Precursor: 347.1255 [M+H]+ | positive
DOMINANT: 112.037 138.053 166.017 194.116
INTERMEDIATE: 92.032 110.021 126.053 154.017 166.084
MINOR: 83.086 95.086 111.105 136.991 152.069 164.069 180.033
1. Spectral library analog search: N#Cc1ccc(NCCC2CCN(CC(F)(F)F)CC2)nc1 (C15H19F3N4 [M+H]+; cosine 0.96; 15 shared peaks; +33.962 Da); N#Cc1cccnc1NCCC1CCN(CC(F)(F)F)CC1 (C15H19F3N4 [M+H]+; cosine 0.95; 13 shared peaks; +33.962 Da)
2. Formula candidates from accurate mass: C10H16ClFN10O (+0.3 ppm), C14H25ClF2O3S (+0.4 ppm), C18H22N2OS2 (+2.5 ppm), C15H18ClF3N4 (+2.9 ppm); 86 CHNOPSFCl formulas within 10 ppm
3. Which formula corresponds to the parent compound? C15H18ClF3N4
4. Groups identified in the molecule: tertiary amine; nitrile; pyridine; piperidine; trifluoromethyl; aryl chloride
5. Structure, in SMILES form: N#Cc1cnc(NCCC2CCN(CC(F)(F)F)CC2)c(Cl)c1
6. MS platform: Bruker timsTOF Pro 2
7. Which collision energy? 40 eV
8. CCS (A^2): 182.5
